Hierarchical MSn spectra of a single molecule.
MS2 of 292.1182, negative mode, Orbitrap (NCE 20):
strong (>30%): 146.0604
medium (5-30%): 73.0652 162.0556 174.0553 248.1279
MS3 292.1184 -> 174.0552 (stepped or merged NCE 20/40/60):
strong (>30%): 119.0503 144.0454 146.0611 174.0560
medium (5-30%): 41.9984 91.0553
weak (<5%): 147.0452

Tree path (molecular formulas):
C15H18NO5- -(C5H10O3)-> C10H8NO2-
{"adduct": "[M-H]-", "formula": "C15H19NO5", "smiles": "OC(=O)C1c2ccc(O)cc2CCN1C(=O)OC(C)(C)C"}
